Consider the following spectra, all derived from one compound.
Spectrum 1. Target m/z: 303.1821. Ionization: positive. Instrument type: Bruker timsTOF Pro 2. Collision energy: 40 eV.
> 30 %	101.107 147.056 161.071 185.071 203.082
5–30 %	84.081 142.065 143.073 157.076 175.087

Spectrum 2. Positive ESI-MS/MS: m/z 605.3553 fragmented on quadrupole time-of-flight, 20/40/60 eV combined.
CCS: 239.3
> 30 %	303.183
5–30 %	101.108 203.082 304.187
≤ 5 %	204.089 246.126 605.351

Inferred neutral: 302.1748 from 303.1821 as [M+H]+; 302.1740 from 605.3553 as [2M+H]+
FORMULA	C16H22N4O2
FRAGMENTS	from the [2M+H]+ precursor, 303.183 C16H23N4O2+; 246.126 C13H16N3O2+; 203.082 C11H11N2O2+; 101.108 C5H13N2+
SMILES	c1(=O)[nH]c2ccc(CCCC(=O)N3CCNC(C)C3)cc2[nH]1
